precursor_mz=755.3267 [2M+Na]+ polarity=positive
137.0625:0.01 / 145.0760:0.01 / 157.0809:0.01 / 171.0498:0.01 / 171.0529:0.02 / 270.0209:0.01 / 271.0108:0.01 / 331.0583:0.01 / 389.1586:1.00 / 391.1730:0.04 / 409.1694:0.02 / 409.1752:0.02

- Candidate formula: C20H22N4O3
- Assigned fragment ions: 389.1586 C20H22N4NaO3+
- Please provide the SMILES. COc1ccc(NC(=O)CNc2cc(-n3cccn3)ccc2C)cc1OC
- MS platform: Bruker timsTOF Pro 2
- Energy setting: 60 eV
- CCS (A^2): 260.3
